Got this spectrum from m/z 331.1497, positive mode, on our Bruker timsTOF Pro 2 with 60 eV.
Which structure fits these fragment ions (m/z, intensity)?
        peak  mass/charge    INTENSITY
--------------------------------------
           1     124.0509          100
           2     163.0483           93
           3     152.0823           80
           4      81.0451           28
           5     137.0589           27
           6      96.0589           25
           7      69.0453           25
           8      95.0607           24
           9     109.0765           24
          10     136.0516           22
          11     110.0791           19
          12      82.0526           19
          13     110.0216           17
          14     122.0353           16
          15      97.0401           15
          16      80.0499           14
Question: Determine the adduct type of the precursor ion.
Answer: [M+H]+
Question: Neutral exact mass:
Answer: 330.1416
Question: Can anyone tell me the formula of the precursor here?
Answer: C13H18F3N6O+
Question: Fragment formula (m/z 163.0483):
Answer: C6H6F3N2+
Question: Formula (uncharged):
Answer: C13H17F3N6O
Question: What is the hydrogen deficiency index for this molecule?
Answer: 7
Question: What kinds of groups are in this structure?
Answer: urea, pyrazole, trifluoromethyl
Question: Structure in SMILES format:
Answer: CCc1nn(C)cc1NC(=O)NCc1cc(C(F)(F)F)nn1C
